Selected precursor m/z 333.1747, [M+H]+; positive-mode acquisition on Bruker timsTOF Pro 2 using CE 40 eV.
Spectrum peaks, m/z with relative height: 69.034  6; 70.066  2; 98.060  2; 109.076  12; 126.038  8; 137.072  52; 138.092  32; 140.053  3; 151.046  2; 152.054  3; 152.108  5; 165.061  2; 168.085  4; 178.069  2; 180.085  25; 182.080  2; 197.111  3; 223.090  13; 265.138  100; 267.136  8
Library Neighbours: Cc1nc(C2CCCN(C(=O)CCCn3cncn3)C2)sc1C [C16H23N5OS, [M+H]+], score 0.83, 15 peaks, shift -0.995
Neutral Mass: 332.1671
Formula: C17H24N4OS
Smiles: Cc1nc(C2CCCN(C(=O)CCCn3cccn3)C2)sc1C
